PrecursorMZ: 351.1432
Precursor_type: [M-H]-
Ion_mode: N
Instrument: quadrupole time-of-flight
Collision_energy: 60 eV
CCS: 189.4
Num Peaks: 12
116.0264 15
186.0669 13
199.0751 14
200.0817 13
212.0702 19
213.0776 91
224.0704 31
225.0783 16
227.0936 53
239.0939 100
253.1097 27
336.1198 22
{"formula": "C17H19F3N4O", "smiles": "CCc1cc(=O)[nH]c(-c2ccc(N3CCCC(C(F)(F)F)C3)nc2)n1"}
